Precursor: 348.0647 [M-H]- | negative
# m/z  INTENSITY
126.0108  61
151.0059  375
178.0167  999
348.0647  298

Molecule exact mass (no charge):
349.0730
Formulas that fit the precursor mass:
C10H16ClN7O3S (-1.2 ppm), C18H12ClN5O (-3.0 ppm), C10H19Cl2F2N5S (+3.9 ppm), C9H13F2N9S2 (+4.7 ppm); 51 CHNOPSFCl formulas within 5 ppm
Top-ranked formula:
C18H12ClN5O
Number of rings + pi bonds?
15
Inferred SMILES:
O=C(Nc1cccc2ncccc12)c1ncn(-c2ccc(Cl)cc2)n1
Which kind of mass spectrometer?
Orbitrap ID-X
Which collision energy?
stepped or merged NCE 20/30/60
